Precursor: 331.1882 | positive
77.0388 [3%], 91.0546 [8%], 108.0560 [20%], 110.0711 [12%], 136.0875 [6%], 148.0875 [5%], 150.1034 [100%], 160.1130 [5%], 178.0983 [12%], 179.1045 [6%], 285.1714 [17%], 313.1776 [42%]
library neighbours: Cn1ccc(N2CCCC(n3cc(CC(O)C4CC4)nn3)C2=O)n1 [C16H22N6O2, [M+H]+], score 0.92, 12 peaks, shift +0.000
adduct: [M+H]+
neutral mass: 330.1804
candidate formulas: C11H25F3N6S (-1.3 ppm), C16H22N6O2 (+1.5 ppm), C16H30N2OS2 (+2.9 ppm), C11H22F4N6O (+5.5 ppm); 36 CHNOPSFCl formulas within 10 ppm
formula: C16H22N6O2
fragments: 313.1776 C16H21N6O+, 178.0983 C9H12N3O+, 150.1034 C8H12N3+, 148.0875 C8H10N3+, 136.0875 C7H10N3+, 110.0711 C5H8N3+, 108.0560 C5H6N3+
smiles: c1c(CC(O)C2CC2)nnn1C1CCCN(c2cnn(C)c2)C1=O
instrument: Bruker timsTOF Pro 2
collision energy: stepped 20/40/60 eV
ccs: 185.3
